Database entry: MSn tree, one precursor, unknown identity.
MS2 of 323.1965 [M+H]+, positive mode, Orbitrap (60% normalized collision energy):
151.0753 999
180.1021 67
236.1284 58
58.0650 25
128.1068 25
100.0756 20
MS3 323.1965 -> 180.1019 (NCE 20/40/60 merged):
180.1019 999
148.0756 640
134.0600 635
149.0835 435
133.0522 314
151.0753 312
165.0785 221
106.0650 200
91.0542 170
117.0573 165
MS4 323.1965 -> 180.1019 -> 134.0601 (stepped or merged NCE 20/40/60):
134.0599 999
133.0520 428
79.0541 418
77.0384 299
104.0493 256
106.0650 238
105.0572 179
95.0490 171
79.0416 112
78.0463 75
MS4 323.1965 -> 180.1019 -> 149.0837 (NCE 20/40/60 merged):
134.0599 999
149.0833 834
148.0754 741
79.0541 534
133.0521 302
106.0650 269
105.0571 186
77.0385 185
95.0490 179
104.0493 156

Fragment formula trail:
C17H27N2O4+ -(C7H13NO2)-> C10H14NO2+ -(C2H6O)-> C8H8NO+
C17H27N2O4+ -(C7H13NO2)-> C10H14NO2+ -(CH3O)-> C9H11NO+
Anyone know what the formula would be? C17H26N2O4. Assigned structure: c1(CC(=O)NCCCN2CCOCC2)ccc(OC)c(OC)c1.
